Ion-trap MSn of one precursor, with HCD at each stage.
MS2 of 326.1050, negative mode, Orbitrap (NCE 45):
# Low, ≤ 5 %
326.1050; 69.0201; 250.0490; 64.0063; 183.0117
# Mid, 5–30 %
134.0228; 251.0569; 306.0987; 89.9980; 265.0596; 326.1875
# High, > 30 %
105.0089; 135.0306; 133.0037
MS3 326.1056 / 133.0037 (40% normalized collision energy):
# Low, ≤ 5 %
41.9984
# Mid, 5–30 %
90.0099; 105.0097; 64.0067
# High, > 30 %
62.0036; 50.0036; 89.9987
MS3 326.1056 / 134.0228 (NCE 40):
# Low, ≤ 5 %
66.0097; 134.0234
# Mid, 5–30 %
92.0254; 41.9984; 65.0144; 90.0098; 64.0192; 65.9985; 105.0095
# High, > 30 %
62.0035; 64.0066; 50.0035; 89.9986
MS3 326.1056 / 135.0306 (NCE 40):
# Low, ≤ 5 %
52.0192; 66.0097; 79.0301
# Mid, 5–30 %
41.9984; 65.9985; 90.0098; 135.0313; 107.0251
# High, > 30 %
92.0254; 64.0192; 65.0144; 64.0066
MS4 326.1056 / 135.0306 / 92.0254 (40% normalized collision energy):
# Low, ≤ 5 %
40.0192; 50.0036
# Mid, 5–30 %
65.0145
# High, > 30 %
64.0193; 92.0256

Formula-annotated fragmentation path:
C16H13FN5O2-, minus C11H11FNO gives C5H2N4O-
C16H13FN5O2-, minus C11H10FNO gives C5H3N4O-, minus CHNO gives C4H2N3-
1. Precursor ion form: [M-H]-
2. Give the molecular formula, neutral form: C16H14FN5O2
3. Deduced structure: O=C(c1[nH]nc2nc[nH]c(=O)c12)N(Cc1ccccc1F)C1CC1
